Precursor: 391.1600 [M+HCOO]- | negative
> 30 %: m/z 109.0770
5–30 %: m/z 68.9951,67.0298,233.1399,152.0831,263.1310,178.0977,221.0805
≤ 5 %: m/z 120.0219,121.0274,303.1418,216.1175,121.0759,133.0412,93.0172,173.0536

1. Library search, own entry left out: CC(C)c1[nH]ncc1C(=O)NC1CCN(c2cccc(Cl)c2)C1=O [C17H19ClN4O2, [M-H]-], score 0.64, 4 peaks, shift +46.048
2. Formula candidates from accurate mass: C15H21F3N4O2 (+0.4 ppm), C16H25F2N2O2P (-1.1 ppm), C21H19FN4 (+7.0 ppm), C15H26F4O2S (+8.2 ppm), C11H28Cl2N6O2 (-9.5 ppm); 56 CHNOPSFCl formulas within 10 ppm
3. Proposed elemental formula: C15H21F3N4O2
4. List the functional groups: amide; piperidine; pyrazole; trifluoromethyl
5. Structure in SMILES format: CC(=O)N1CC(NC(=O)c2cnn(C(C)C)c2)CCC1C(F)(F)F
6. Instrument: Bruker timsTOF Pro 2
7. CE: 60 eV
8. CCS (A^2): 190.2
